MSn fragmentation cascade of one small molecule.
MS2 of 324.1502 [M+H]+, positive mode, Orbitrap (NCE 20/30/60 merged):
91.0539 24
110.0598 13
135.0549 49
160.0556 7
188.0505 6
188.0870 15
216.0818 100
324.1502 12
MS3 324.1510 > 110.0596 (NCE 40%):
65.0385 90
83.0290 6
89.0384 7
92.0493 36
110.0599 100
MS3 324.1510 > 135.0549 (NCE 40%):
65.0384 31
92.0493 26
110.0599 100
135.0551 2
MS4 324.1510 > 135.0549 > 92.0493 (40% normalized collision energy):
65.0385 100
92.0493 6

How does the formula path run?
C19H19FN3O+ -(C12H12FN)-> C7H7N2O+ -(CHNO)-> C6H6N+
1. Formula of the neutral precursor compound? C19H18FN3O
2. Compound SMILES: CCn1cc(-c2ccc(F)cc2)cc1C(=O)NCc1ccccn1
3. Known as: 1-ETHYL-4-(4-FLUOROPHENYL)-N-[(PYRIDIN-2-YL)METHYL]-1H-PYRROLE-2-CARBOXAMIDE
